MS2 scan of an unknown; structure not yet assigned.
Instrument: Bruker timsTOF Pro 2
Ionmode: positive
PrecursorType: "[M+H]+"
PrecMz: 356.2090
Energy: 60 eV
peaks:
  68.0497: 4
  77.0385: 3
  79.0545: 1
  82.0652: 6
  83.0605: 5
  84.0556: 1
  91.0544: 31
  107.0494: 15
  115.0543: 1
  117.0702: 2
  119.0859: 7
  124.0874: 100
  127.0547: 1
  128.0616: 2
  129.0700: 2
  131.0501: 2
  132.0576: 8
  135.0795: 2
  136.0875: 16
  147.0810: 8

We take [M+H]+, so the intact neutral weighs 356.2090 - 1.0073 = 355.2017 Da.
Formula: C19H25N5O2, +2.5 ppm, RDBE 10 (one of 32 candidates at 10 ppm).
Reading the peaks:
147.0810 C10H11O+, loss of C9H15N5O
136.0875 C7H10N3+, loss of C12H16N2O2
132.0576 C7H6N3+, loss of C12H20N2O2
124.0874 C6H10N3+, loss of C13H16N2O2
119.0859 C9H11+, loss of C10H15N5O2
107.0494 C7H7O+, loss of C12H19N5O
91.0544 C7H7+, loss of C12H19N5O2; benzyl/tropylium
83.0605 C4H7N2+, loss of C15H19N3O2
82.0652 C5H8N+, loss of C14H18N4O2
Substructure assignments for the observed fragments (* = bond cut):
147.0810 *C1CCCOc2ccccc21
136.0875 *Cc1nnc(C2CC2)n1C
124.0874 *c1nnc(C2CC2)n1C
107.0494 *COc1ccccc1*
Verdict: C1CCOc2ccccc2C1NC(=O)N(C)Cc1nnc(C2CC2)n1C (formula C19H25N5O2).
